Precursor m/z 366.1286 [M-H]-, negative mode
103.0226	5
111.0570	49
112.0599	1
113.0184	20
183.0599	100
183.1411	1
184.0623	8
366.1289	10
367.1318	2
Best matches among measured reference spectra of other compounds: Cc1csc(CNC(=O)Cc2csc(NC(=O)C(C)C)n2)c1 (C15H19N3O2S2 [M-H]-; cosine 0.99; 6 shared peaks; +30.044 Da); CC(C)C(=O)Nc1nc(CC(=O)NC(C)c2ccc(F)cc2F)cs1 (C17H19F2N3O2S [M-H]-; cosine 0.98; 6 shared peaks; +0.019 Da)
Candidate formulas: C15H24F2NO5P (-0.4 ppm), C20H21N3O2S (+1.2 ppm), C18H26NO3PS (-3.3 ppm), C11H24F3N3O5S (-8.2 ppm); 86 CHNOPSFCl formulas within 10 ppm
What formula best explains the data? C20H21N3O2S
Key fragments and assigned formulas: 183.0599 C8H11N2OS-, 113.0184 C4H5N2S-
Functional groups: amide, benzene ring, thiazole
Identify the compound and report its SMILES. Cc1ccc2ccccc2c1NC(=O)Cc1csc(NC(=O)C(C)C)n1
Instrument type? Bruker timsTOF Pro 2
CE: 20/40/60 eV combined
Collision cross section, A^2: 191.3
